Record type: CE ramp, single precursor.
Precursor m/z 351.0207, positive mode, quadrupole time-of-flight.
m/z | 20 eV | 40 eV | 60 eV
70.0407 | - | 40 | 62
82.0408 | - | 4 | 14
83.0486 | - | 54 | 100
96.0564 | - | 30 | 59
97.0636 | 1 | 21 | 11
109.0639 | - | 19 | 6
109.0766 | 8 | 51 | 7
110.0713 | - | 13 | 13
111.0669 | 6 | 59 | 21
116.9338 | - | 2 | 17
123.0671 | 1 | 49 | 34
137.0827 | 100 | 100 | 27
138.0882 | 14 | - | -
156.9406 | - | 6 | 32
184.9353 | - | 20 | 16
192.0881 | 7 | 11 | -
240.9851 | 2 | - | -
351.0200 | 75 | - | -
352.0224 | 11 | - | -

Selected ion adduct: [M+H]+. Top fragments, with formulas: 184.9353 C5H2BrN2O+, 137.0827 C6H9N4+, 123.0671 C5H7N4+, 116.9338 C3H2Br+, 111.0669 C4H7N4+, 110.0713 C5H8N3+, 96.0564 C4H6N3+, 82.0408 C3H4N3+. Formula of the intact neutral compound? C12H11BrN6O2. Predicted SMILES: CN1Cc2nncn2CC1c1nc(-c2ccc(Br)o2)no1. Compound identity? 3-(5-bromofuran-2-yl)-5-{7-methyl-5H,6H,7H,8H-[1,2,4]triazolo[4,3-a]pyrazin-6-yl}-1,2,4-oxadiazole.
